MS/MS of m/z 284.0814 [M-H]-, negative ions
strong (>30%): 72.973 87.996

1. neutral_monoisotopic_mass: 285.0880
2. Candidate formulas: C9H19NO7S (+1.6 ppm), C12H16ClN3O3 (+2.3 ppm), C8H14F3N5OS (+5.5 ppm); 30 CHNOPSFCl formulas within 10 ppm
3. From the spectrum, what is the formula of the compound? C12H16ClN3O3
4. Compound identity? 4-(4-chloro-1-methyl-1H-pyrazole-5-amido)cyclohexane-1-carboxylic acid
5. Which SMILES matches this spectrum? Cn1ncc(Cl)c1C(=O)NC1CCC(C(=O)O)CC1
6. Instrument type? Bruker timsTOF Pro 2
7. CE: 60 eV
8. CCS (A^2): 163.5
